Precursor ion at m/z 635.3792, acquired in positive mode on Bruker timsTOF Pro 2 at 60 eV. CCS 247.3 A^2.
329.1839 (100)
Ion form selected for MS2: [2M+Na]+. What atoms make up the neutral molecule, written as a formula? C17H26N2O3. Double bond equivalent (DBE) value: 6.
